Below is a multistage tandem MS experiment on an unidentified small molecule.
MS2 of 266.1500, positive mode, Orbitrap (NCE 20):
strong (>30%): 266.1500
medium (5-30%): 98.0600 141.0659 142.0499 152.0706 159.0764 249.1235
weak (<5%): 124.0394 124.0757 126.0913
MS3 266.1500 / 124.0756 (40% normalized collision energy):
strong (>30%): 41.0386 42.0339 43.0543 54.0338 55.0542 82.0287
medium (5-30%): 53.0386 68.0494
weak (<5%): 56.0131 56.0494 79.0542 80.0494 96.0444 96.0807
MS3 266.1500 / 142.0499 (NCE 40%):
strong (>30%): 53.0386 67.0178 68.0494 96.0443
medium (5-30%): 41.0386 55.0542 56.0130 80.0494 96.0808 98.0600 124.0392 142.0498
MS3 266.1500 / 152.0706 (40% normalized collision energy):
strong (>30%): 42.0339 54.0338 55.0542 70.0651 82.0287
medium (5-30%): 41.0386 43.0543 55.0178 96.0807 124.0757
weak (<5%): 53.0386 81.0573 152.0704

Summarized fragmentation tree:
C13H20N3O3+, minus C6H10N2O2 gives C7H10NO+
C13H20N3O3+, minus C5H10N2O gives C8H10NO2+
Precursor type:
[M+H]+
Neutral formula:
C13H19N3O3
Output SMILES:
Cc1nc(C(C)C)oc1C(=O)N1CCC(C(N)=O)C1
